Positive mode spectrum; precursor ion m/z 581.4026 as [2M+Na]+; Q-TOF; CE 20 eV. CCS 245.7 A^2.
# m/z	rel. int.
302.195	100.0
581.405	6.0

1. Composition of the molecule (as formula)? C14H25N5O
